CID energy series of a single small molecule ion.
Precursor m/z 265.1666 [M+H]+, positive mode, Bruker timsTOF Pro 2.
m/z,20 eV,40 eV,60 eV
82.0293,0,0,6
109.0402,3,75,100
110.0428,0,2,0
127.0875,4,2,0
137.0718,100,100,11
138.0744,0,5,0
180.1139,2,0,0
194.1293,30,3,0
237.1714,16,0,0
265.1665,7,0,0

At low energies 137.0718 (C7H9N2O+) dominates the spectrum; 109.0402 (C5H5N2O+) does so at high energies.
formula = C13H20N4O2
smiles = CCn1cc(C(=O)N2CCCNC(=O)C2C)c(C)n1
